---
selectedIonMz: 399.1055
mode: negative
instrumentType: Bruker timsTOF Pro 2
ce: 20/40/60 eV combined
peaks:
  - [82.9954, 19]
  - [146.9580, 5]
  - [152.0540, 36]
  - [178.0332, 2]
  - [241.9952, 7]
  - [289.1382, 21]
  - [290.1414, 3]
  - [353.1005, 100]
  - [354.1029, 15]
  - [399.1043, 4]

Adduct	[M+HCOO]-
Neutral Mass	354.1072
Candidate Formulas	C16H22N2O3S2 (+0.3 ppm), C17H10N10 (-4.8 ppm), C10H18F4N2O7 (+6.4 ppm), C19H18N2O3S (+9.8 ppm); 104 CHNOPSFCl formulas within 10 ppm
Formula	C16H22N2O3S2
Fragments	353.1005 C16H21N2O3S2-, 289.1382 C16H21N2OS-, 241.9952 C9H8NO3S2-, 152.0540 C8H10NS-, 146.9580 C4H3O2S2-, 82.9954 C4H3S-
Groups	sulfone; urea; thiophene
Smiles	CC1CC(NC(=O)NCC2=CCCCC2)c2ccsc2S1(=O)=O
